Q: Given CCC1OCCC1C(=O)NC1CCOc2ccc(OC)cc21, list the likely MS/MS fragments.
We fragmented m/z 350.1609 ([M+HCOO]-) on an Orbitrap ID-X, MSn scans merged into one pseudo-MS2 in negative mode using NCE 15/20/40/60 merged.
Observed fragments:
- Strong [above 30% of base peak]: 44.998,304.155
- Medium [5-30%]: 133.017,134.025,135.032,150.056,261.100,276.124
- Weak [below 5%]: 41.998,142.087,162.020,163.064,178.087
